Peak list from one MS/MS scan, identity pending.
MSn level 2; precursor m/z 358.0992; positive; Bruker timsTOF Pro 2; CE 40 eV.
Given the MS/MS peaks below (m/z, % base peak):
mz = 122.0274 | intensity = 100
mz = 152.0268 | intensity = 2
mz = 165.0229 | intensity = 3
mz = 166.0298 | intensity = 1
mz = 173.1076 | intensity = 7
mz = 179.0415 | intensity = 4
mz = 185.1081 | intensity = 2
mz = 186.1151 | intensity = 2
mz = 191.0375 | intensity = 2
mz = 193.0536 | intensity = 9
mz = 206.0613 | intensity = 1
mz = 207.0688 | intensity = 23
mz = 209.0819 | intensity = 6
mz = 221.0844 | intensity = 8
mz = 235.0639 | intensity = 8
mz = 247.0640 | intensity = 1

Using [M+H]+, the arithmetic 358.0992 - 1.0073 gives 357.0919 Da for M.
The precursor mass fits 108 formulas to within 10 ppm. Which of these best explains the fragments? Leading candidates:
C16H15F4N3S -1.0 ppm, 100%
C15H20ClN3O3S +1.5 ppm, 98%
C18H13F2N3O3 -1.6 ppm, 100%
Both C15H20ClN3O3S and C16H15F4N3S annotate the same product ions, yet the formula is C15H20ClN3O3S (+1.5 ppm, RDBE 7).
Fragments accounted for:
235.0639 C12H12ClN2O+, loss of C3H9NO2S
221.0844 C12H14ClN2+, loss of C3H7NO3S
207.0688 C11H12ClN2+, loss of C4H9NO3S
193.0536 C10H10ClN2+, loss of C5H11NO3S
122.0274 C3H8NO2S+, loss of C12H13ClN2O
Cleaved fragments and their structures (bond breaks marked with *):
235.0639 *C(=O)N1CCN(C2CC2)c2cc(Cl)ccc21
207.0688 *N1CCN(C2CC2)c2cc(Cl)ccc21
122.0274 *CN(C)S(C)(=O)=O
All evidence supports C15H20ClN3O3S with the connectivity CN(CC(=O)N1CCN(C2CC2)c2cc(Cl)ccc21)S(C)(=O)=O.
